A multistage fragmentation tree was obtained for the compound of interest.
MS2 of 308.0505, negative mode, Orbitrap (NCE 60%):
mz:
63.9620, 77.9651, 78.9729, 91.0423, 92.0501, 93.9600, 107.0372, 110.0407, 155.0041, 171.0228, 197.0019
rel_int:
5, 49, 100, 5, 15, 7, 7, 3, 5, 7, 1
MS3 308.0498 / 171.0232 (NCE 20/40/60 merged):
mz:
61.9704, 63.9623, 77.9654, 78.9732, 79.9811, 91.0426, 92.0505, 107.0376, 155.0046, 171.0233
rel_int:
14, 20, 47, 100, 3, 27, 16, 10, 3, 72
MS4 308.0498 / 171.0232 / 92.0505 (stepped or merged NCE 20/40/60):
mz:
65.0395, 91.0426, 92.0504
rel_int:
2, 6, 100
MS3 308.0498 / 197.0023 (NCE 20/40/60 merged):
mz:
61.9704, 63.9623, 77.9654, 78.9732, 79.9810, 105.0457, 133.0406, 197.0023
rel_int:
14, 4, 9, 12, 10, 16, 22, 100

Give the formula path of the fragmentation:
C13H11FN3O3S-, minus C7H4FNO gives C6H7N2O2S-, minus HNO2S gives C6H6N-
C13H11FN3O3S-, minus C6H6FN gives C7H5N2O3S-
What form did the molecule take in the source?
[M-H]-
Which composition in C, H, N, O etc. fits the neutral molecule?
C13H12FN3O3S
State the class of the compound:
Benzenesulfonamides
Structural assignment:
NS(=O)(=O)c1ccc(NC(=O)Nc2ccc(F)cc2)cc1
